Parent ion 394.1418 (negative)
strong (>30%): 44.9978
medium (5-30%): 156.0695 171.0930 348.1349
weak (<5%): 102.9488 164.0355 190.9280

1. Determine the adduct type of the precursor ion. [M+HCOO]-
2. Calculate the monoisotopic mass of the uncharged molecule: 349.1426
3. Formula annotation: C20H19N3O3
4. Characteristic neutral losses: CH2O2 (formic acid from the adduct) to 348.1349
5. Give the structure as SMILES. Cn1nccc1-c1ccc(CCNC(=O)c2ccc3c(c2)OCO3)cc1
6. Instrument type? Orbitrap ID-X, MSn scans merged into one pseudo-MS2
7. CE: stepped or merged NCE 15/20/40/60
